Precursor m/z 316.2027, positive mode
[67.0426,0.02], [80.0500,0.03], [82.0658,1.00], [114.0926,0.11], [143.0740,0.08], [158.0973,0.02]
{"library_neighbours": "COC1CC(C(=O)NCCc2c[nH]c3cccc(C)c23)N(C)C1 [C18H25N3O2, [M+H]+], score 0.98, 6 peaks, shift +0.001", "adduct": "[M+H]+", "candidate_formulas": "C10H27ClFN7O (+1.5 ppm), C18H25N3O2 (+2.4 ppm), C13H26ClN7 (+5.1 ppm), C13H25F4N3O (+6.5 ppm); 18 CHNOPSFCl formulas within 10 ppm", "formula": "C18H25N3O2", "precursor_ion": "C18H26N3O2+", "smiles": "COC1CC(C(=O)NCCc2c[nH]c3c(C)cccc23)N(C)C1", "name": "(2S,4S)-4-methoxy-1-methyl-N-[2-(7-methyl-1H-indol-3-yl)ethyl]pyrrolidine-2-carboxamide", "instrument": "Bruker timsTOF Pro 2", "collision_energy": "60 eV", "ccs": "172.3"}
